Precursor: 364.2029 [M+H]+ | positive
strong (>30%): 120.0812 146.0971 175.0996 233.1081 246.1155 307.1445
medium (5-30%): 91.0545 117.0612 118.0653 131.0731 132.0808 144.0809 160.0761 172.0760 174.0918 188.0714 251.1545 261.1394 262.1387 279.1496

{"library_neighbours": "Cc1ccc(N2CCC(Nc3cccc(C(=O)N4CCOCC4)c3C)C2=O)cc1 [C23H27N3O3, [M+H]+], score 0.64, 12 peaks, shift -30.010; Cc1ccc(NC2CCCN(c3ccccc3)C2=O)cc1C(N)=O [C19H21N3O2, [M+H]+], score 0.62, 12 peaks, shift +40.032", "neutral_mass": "363.1947", "formula": "C22H25N3O2", "fragments": "307.1445 C19H19N2O2+; 233.1081 C16H13N2+; 175.0996 C11H13NO+", "smiles": "Cc1ccc(N2CCC(Nc3cc(C(=O)NC4CC4)ccc3C)C2=O)cc1", "instrument": "Bruker timsTOF Pro 2", "collision_energy": "40 eV", "ccs": "192.7"}
